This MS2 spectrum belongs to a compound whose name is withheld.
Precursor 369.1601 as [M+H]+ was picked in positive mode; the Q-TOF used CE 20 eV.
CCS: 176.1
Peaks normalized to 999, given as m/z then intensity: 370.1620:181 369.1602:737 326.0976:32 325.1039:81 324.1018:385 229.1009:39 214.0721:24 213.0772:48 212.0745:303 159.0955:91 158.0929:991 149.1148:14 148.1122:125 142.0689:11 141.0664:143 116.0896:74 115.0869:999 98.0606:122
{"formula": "C16H24N4O4S", "smiles": "C1CC(=O)NC1CNC(=O)NC(C)c1ccc(S(=O)(=O)N(C)C)cc1"}
